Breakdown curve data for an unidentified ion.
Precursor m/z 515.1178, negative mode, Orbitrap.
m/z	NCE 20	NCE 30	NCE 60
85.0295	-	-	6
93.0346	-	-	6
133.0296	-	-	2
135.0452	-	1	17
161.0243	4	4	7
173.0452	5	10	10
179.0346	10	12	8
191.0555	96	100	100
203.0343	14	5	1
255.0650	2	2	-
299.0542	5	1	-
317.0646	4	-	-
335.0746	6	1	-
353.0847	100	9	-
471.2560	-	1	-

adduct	[M-H]-
fragments	203.0343 C11H7O4-; 191.0555 C7H11O6-; 179.0346 C9H7O4-; 173.0452 C7H9O5-; 135.0452 C8H7O2-
formula	C25H24O12
class	Organic oxygen compounds > Organooxygen compounds > Alcohols and polyols
smiles	O=C(C=Cc1ccc(O)c(O)c1)OC1CC(OC(=O)C=Cc2ccc(O)c(O)c2)(C(=O)O)CC(O)C1O
name	Cynarin
